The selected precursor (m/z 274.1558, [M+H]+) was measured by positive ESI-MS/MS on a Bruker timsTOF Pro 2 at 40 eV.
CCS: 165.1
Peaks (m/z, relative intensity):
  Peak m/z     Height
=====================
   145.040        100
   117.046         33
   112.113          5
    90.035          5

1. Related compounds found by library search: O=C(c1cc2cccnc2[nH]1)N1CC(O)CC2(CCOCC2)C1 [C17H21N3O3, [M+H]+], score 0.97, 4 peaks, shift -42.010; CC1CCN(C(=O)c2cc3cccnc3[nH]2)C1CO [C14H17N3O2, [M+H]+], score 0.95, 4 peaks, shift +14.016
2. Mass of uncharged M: 273.1477
3. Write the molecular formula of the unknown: C15H19N3O2
4. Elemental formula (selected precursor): C15H20N3O2+
5. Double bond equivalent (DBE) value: 8
6. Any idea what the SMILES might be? CCC1(O)CCCN(C(=O)c2cc3cccnc3[nH]2)C1
